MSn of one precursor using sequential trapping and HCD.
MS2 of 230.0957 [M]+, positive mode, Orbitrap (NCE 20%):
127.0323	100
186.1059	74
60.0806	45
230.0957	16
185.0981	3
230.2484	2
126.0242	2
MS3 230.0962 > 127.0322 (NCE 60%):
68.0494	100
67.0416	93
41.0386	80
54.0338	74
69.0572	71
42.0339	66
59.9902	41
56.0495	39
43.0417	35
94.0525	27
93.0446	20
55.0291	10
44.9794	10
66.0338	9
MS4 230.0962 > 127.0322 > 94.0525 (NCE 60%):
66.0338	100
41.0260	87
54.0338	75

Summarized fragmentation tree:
C9H16N3O2S+ -(C4H9NO2)-> C5H7N2S+ -(HS)-> C5H6N2+
{"formula": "C9H16N3O2S+", "np_class": "Alkaloids; Histidine alkaloids", "smiles": "C[N+](C)(C)C(Cc1c[nH]c(=S)[nH]1)C(=O)O", "name": "trimethyl-[(2S)-1-oxidanyl-1-oxidanylidene-3-(2-sulfanylidene-1,3-dihydroimidazol-4-yl)propan-2-yl]azanium"}
